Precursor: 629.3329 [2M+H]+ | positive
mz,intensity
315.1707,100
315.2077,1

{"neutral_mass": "314.1630", "formula": "C18H22N2O3", "rdbe": "9", "instrument": "Bruker timsTOF Pro 2", "collision_energy": "20 eV", "ccs": "238.9"}
